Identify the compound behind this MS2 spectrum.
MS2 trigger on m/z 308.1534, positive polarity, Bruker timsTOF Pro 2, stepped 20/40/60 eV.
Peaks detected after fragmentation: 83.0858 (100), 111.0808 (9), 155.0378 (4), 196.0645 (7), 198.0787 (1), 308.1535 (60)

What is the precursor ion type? [M+H]+. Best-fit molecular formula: C16H22ClN3O. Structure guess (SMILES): CCC1(C(=O)N2CCN(c3ccc(Cl)cn3)CC2)CCC1.
